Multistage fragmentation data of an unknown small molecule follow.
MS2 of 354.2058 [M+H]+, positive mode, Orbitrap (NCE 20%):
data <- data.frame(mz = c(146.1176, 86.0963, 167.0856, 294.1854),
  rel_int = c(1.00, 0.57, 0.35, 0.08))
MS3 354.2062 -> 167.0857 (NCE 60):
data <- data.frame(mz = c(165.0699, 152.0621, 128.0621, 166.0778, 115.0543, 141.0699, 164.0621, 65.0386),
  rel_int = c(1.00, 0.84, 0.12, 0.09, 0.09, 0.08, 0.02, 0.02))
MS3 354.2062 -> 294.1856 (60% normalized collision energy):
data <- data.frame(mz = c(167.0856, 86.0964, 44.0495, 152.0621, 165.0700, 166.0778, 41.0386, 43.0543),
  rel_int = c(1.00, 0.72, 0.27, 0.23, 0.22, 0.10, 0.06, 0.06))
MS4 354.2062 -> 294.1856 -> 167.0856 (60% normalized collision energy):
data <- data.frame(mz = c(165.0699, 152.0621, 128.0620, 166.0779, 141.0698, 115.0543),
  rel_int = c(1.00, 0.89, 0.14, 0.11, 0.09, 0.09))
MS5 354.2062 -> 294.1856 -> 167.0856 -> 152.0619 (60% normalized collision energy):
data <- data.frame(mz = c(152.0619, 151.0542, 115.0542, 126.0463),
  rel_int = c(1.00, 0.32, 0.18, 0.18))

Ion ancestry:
C22H28NO3+ -(C9H17NO3)-> C13H11+
C22H28NO3+ -(C2H4O2)-> C20H24NO+ -(C7H13NO)-> C13H11+ -(CH3)-> C12H8+
Predicted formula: C22H27NO3. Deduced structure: COC(=O)C(CC(C)C)NC(=O)CC(c1ccccc1)c1ccccc1.
